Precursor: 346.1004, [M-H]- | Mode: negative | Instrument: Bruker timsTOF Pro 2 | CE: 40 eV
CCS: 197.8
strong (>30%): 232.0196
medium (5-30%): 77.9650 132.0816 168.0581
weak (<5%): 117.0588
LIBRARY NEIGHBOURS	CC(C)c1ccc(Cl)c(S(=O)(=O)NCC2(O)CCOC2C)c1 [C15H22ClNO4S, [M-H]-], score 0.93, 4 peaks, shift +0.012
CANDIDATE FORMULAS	C14H22ClN3O3S (+1.8 ppm), C14H22ClF4NS (-6.0 ppm), C12H21ClF3N3OS (+8.9 ppm); 86 CHNOPSFCl formulas within 10 ppm
FORMULA	C14H22ClN3O3S
PRECURSOR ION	C14H21ClN3O3S-
FRAGMENTS	232.0196 C9H11ClNO2S-; 77.9650 NO2S-
SMILES	CC(C)c1ccc(Cl)c(S(=O)(=O)NCCNC(=O)N(C)C)c1
